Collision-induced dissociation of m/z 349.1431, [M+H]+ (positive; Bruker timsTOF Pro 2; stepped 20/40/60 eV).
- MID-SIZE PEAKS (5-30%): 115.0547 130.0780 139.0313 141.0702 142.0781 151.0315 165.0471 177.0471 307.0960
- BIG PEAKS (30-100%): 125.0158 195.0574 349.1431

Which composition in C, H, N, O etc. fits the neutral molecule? C17H21ClN4O2. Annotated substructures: amide; benzene ring; aryl chloride. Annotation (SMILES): CC(C)n1ncnc1NC(=O)C1(c2ccccc2Cl)CCOCC1.
